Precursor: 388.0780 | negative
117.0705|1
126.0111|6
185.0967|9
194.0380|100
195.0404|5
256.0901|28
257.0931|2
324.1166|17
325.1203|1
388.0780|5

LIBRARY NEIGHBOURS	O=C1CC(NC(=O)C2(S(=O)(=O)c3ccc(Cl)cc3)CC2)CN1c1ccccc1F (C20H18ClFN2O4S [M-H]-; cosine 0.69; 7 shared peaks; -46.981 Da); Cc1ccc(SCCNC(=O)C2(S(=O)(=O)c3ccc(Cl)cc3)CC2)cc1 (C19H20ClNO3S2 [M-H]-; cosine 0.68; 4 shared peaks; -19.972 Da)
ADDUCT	[M-H]-
FORMULA	C20H20ClNO3S
PRECURSOR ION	C20H19ClNO3S-
FRAGMENTS	185.0967 C13H13O-
GROUPS	amide; sulfone; benzene ring; aryl chloride
SMILES	O=C(NCC1CCc2ccccc21)C1(S(=O)(=O)c2ccc(Cl)cc2)CC1
NAME	1-(4-chlorobenzenesulfonyl)-N-[(2,3-dihydro-1H-inden-1-yl)methyl]cyclopropane-1-carboxamide
INSTRUMENT	Bruker timsTOF Pro 2
COLLISION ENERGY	20/40/60 eV combined
CCS	191.2
